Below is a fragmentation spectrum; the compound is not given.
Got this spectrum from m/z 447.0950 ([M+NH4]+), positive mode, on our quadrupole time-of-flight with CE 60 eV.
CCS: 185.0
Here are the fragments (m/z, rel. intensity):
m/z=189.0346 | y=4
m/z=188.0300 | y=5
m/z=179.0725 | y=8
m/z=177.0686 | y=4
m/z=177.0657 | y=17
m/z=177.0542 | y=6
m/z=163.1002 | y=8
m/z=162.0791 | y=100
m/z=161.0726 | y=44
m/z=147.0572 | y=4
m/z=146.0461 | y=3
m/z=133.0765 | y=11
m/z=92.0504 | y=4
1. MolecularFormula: C17H14F3N3O5S
2. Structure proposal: Cn1c(=O)n(C)c2cc(S(=O)(=O)Nc3ccc(C(=O)O)c(C(F)(F)F)c3)ccc21
